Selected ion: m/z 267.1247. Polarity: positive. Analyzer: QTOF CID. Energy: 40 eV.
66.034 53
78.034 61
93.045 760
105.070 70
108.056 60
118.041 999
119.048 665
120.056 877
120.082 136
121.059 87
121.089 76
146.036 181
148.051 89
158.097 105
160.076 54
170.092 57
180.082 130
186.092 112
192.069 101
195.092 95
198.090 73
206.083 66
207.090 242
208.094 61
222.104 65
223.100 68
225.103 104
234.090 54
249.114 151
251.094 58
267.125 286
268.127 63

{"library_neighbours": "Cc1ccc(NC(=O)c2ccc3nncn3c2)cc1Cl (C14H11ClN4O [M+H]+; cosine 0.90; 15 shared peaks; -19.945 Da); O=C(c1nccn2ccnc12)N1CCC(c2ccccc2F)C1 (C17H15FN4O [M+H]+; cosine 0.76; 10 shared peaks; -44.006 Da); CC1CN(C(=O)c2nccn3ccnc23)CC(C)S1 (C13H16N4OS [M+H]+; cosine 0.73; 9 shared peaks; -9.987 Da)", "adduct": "[M+H]+", "neutral_mass": "266.1168", "formula": "C15H14N4O", "groups": "amide; benzene ring; pyridine", "smiles": "c12ccc(C(=O)Nc3ccc(C)cc3C)cn1cnn2"}
